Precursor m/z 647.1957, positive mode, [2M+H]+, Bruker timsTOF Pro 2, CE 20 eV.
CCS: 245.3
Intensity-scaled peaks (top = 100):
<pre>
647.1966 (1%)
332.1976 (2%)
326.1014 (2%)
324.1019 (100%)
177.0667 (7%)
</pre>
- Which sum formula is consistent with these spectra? C14H17N3O4S
- Number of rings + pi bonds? 8
- Structure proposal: NC(=O)NCc1ccc(C(=O)NC2(C(=O)O)CCSC2)cc1
- Name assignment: 3-{4-[(carbamoylamino)methyl]benzamido}thiolane-3-carboxylic acid
